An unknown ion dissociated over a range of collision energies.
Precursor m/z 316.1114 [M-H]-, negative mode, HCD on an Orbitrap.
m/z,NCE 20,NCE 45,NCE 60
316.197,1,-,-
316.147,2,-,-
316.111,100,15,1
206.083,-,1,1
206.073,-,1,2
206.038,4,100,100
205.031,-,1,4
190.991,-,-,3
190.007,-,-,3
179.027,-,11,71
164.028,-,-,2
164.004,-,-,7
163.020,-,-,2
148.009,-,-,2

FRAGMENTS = 179.027 C8H7N2OS-
FORMULA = C16H19N3O2S
SMILES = CC(=O)Nc1ccc2nc(NC(=O)C3CCCCC3)sc2c1
